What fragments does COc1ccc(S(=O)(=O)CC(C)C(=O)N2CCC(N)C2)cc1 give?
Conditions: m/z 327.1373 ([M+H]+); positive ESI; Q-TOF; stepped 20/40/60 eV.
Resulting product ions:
> [70.066,2]
> [77.039,3]
> [87.092,3]
> [123.045,5]
> [127.022,7]
> [155.017,94]
> [155.119,17]
> [241.054,4]
> [327.138,100]
CCS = 176.8
